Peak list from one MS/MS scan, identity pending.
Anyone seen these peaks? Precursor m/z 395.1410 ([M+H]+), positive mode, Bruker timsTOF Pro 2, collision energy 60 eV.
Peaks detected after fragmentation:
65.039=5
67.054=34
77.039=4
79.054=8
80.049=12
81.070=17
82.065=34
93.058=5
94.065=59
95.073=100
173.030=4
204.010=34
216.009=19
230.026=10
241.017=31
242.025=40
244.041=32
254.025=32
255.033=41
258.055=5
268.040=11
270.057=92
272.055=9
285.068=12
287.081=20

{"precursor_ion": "C20H22F3N2OS+", "fragments": "270.057 C13H11F3NS+, 95.073 C6H9N+, 94.065 C6H8N+", "formula": "C20H21F3N2OS", "rdbe": "10", "groups": "amide; benzene ring; piperidine; thiazole; trifluoromethyl", "smiles": "O=C(CC1C=CCC1)N1CCC(c2nc3cc(C(F)(F)F)ccc3s2)CC1", "name": "2-(cyclopent-2-en-1-yl)-1-{4-[5-(trifluoromethyl)-1,3-benzothiazol-2-yl]piperidin-1-yl}ethan-1-one"}
